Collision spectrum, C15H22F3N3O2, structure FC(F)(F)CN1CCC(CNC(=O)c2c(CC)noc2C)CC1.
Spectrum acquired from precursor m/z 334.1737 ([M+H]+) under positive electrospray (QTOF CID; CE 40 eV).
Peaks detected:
68.0138:41 96.0450:100 112.0374:4 126.0530:3 138.0554:56 180.0999:44
CCS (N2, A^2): 174.2
